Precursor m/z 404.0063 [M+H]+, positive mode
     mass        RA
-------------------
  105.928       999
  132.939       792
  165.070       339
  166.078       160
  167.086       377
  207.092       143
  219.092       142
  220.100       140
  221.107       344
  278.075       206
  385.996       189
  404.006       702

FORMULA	C17H14BrN3O2S
CLASS	Organoheterocyclic compounds > Azoles > Triazoles
GROUPS	carboxylic acid; thioether; benzene ring; aryl bromide
SMILES	O=C(O)CSc1nnc(Br)n1-c1ccc(C2CC2)c2ccccc12
NAME	Lesinurad
INSTRUMENT	Orbitrap ID-X
COLLISION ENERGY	NCE 20/45/60 merged
